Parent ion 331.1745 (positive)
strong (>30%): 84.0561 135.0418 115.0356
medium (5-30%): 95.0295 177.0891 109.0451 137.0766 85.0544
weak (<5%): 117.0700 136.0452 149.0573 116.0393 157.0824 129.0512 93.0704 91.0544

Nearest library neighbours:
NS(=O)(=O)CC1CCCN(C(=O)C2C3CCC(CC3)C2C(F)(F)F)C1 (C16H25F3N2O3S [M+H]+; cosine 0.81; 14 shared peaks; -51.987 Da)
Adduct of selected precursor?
[M+H]+
Possible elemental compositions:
C15H21F3N4O (+1.4 ppm), C15H24F2N4S (-5.3 ppm), C15H27ClN4S (+8.3 ppm), C10H28ClN6O2P (-8.4 ppm); 42 CHNOPSFCl formulas within 10 ppm
Composition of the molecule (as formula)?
C15H21F3N4O
Fragment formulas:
177.0891 C9H12F3+; 137.0766 C9H10F+; 135.0418 C6H6F3+; 115.0356 C6H5F2+; 84.0561 C3H6N3+
Does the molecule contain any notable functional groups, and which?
amide; trifluoromethyl
Enter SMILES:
CN(Cc1nncn1C)C(=O)C1C2CCC(CC2)C1C(F)(F)F
Instrument:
Bruker timsTOF Pro 2
Collision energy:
60 eV
Collision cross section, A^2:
174.4
